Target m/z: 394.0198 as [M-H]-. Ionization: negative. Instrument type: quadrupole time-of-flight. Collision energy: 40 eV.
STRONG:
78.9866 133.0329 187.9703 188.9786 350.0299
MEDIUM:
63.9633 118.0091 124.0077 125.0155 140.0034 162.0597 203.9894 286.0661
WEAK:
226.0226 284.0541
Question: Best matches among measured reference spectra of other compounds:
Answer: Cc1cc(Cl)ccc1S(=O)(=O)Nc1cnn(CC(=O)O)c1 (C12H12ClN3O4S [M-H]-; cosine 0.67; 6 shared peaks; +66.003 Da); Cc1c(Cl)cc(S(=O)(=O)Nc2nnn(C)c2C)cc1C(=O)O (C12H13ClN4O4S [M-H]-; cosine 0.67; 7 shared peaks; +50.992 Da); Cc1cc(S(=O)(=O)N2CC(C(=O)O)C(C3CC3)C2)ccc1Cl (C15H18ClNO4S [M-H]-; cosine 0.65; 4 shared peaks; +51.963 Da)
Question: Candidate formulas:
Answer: C14H18ClNO6S2 (+1.7 ppm), C22H7FN3O2P (+2.7 ppm), C14H11FN5O4PS (+4.4 ppm), C9H14Cl2F3N7OS (-9.9 ppm); 201 CHNOPSFCl formulas within 10 ppm
Question: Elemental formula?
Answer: C14H18ClNO6S2
Question: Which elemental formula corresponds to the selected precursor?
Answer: C14H17ClNO6S2-
Question: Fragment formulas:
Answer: 188.9786 C7H6ClO2S-; 133.0329 C5H9O2S-; 78.9866 CH3O2S-
Question: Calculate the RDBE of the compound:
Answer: 6
Question: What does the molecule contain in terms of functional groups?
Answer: carboxylic acid; sulfone; sulfonamide; benzene ring; pyrrolidine; aryl chloride
Question: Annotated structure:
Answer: Cc1c(Cl)cc(S(=O)(=O)N2CCC(CS(C)(=O)=O)C2)cc1C(=O)O
